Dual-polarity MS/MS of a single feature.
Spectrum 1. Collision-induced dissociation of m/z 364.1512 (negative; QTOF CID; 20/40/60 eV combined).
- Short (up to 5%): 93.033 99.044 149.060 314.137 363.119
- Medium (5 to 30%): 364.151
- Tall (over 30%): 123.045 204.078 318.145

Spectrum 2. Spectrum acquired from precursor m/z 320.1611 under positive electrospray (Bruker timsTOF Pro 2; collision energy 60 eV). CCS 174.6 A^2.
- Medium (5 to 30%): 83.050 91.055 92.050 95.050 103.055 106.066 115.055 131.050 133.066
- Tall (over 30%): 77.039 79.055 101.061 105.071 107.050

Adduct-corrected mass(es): 319.1530 from 364.1512 as [M+HCOO]-; 319.1538 from 320.1611 as [M+H]+.
Chemical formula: C16H21N3O4
Major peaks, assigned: from the [M+H]+ precursor, 107.050 C7H7O+, 105.071 C8H9+, 101.061 C5H9O2+, 79.055 C6H7+, 77.039 C6H5+
Give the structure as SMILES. OCc1cccc(OCc2cn(CC3(O)CCCOC3)nn2)c1
